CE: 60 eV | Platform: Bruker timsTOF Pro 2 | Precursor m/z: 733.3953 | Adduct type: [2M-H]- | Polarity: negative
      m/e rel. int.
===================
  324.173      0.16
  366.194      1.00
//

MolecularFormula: C20H25N5O2
Major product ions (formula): 366.194 C20H24N5O2-
What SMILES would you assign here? CN(Cc1cc(=O)[nH]c(N)n1)C1CCN(C(=O)c2cccc3c2CCC3)C1
